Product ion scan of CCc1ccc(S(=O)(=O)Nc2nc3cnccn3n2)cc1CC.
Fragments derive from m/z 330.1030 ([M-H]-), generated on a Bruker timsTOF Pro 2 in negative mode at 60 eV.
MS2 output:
117.0702=44[C9H9-] 119.0362=29[C5H3N4-] 133.1021=28[C10H13-] 134.0471=48[C5H4N5-] 149.0980=26 181.0334=100[C9H9O2S-] 221.0399=46 314.0731=76[C14H12N5O2S-]
CCS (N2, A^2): 180.3
